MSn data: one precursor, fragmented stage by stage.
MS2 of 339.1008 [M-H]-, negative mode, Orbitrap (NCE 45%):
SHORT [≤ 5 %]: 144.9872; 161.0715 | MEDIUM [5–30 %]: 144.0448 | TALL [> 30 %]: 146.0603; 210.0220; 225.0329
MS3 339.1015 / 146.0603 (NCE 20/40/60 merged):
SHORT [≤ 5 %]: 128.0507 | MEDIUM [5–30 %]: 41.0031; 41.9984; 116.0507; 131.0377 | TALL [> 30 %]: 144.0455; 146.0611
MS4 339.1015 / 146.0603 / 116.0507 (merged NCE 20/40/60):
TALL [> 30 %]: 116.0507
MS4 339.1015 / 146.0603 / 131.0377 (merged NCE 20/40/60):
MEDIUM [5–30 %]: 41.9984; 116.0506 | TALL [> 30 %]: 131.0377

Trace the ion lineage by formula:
C15H19N2O5S-, minus C6H11NO4S gives C9H8NO-, minus CH2O gives C8H6N-
C15H19N2O5S-, minus C6H11NO4S gives C9H8NO-, minus CH3 gives C8H5NO-
Suggest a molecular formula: C15H20N2O5S. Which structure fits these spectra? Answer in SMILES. c12ccc(S(=O)(=O)NC(CCCC)C(=O)O)cc1CCC(=O)N2.
